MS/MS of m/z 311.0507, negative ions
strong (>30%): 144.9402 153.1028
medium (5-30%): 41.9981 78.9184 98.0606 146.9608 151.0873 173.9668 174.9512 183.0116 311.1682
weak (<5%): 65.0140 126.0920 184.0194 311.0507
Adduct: [M-H]-
Neutral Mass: 312.0586
Formula: C12H17BrN4O
Precursor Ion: C12H16BrN4O-
Rdbe: 6
Smiles: NC1CC2CC(C(=O)NCc3[nH]ncc3Br)CC12
Name: rac-(1R,5R,6S)-6-amino-N-[(4-bromo-1H-pyrazol-5-yl)methyl]bicyclo[3.2.0]heptane-3-carboxamide
Instrument: Orbitrap ID-X
Collision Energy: NCE 45
